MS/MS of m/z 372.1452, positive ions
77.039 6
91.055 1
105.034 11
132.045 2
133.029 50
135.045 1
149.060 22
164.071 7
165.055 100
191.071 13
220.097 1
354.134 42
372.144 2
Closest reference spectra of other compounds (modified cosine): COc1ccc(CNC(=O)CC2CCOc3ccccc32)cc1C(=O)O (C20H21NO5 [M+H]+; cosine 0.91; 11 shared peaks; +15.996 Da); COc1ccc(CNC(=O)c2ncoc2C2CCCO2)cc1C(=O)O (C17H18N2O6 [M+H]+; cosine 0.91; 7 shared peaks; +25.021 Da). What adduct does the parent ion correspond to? [M+H]+. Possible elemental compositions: C20H21NO6 (+2.8 ppm), C15H28Cl2FN3S (+3.8 ppm), C10H19F2N7O6 (+3.9 ppm); 80 CHNOPSFCl formulas within 10 ppm. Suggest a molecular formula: C20H21NO6. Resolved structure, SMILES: COc1ccc(CNC(=O)CCc2ccc3c(c2)OCCO3)cc1C(=O)O. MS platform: Bruker timsTOF Pro 2. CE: 20/40/60 eV combined. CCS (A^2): 189.3.
